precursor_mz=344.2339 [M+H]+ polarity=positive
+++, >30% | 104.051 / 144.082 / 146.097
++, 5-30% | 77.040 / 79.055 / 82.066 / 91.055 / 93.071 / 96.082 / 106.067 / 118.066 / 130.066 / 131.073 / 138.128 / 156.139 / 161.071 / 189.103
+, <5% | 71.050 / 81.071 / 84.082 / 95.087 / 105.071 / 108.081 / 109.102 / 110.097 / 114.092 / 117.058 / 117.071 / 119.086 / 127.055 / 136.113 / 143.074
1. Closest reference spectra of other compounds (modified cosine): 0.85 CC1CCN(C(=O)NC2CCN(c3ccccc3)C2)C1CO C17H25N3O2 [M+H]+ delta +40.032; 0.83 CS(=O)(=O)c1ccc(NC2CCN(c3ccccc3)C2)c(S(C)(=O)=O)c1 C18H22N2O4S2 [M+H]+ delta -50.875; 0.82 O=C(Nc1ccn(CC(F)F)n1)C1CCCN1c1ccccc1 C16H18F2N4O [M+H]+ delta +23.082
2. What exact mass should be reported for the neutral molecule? 343.2260
3. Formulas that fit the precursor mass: C15H32F3N3S (-0.8 ppm), C17H30FN3O3 (-1.4 ppm), C20H29N3O2 (+1.9 ppm), C19H34ClNO2 (-3.4 ppm), C15H30ClN7 (+4.4 ppm); 21 CHNOPSFCl formulas within 10 ppm
4. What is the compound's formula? C20H29N3O2
5. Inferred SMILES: O=C(NC1CCN(c2ccccc2)C1)N1CCC(C2CCCO2)CC1
6. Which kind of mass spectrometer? Bruker timsTOF Pro 2
7. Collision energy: 60 eV
8. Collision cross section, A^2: 191.0
